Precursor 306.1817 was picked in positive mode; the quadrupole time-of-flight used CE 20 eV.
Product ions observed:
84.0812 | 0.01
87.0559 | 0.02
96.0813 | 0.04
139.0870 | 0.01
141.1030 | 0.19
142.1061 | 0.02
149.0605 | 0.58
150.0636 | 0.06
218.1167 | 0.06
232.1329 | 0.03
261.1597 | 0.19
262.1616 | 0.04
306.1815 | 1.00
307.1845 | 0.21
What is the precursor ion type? [M+H]+
Possible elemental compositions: C9H23N9OS (-0.7 ppm), C16H23N3O3 (+1.6 ppm), C14H20FN7 (-6.5 ppm), C16H26ClF2N (+7.3 ppm); 15 CHNOPSFCl formulas within 10 ppm
What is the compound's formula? C16H23N3O3
Key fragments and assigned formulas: 261.1597 C15H21N2O2+, 218.1167 C13H16NO2+, 149.0605 C9H9O2+, 141.1030 C7H13N2O+, 96.0813 C6H10N+
Functional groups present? amide; methoxy; tertiary amine; benzene ring; piperidine
Give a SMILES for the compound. COc1cc(C(=O)NC2CCN(CC(N)=O)CC2)ccc1C
